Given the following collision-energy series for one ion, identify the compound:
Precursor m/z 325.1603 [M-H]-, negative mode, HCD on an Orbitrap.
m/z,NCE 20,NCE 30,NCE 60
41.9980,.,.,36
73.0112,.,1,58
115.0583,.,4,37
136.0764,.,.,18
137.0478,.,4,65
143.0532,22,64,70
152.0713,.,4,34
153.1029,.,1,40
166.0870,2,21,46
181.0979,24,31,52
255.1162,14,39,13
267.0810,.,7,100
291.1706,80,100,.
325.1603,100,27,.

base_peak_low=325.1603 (C16H25N2O3S-); base_peak_high=267.0810 (C12H15N2O3S-)
Molecular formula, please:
C16H26N2O3S
Identify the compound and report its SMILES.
O=C(CN1C(=O)C(CC)SC(CC)C1=O)NC1CCCCC1
Compound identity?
N-cyclohexyl-2-(2,6-diethyl-3,5-dioxothiomorpholin-4-yl)acetamide
